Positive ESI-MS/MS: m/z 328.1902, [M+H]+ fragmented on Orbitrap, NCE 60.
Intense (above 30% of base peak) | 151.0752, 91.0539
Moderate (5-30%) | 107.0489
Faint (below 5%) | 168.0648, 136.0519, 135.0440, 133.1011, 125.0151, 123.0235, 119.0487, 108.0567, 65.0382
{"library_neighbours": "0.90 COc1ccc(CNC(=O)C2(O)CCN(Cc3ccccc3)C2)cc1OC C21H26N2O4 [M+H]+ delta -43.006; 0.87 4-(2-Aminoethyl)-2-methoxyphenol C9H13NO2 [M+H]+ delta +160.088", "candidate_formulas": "C12H29N3O5S (+0.4 ppm), C15H26ClN5O (+1.0 ppm), C20H25NO3 (-1.6 ppm), C13H31ClN3O2P (-4.0 ppm), C14H31Cl2N3O (-4.6 ppm); 15 CHNOPSFCl formulas within 5 ppm", "formula": "C20H25NO3", "fragments": "151.0752 C9H11O2+; 107.0489 C7H7O+; 91.0539 C7H7+", "diagnostic_ions": "107.0489 = hydroxybenzyl; 91.0539 = benzyl/tropylium", "groups": "amide, methoxy, benzene ring", "smiles": "COc1ccc(CC(=O)NCCCCc2ccccc2)cc1OC", "name": "2-(3,4-dimethoxyphenyl)-N-(4-phenylbutyl)acetamide"}
